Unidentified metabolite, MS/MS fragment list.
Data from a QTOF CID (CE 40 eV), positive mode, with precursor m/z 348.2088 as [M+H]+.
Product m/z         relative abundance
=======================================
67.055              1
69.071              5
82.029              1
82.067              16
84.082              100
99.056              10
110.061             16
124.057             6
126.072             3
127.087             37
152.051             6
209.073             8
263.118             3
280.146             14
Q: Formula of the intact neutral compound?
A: C19H26FN3O2
Q: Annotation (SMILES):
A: c1(C)ccc(NC(=O)C(=O)NC2CCN(CC=C(C)C)CC2)cc1F
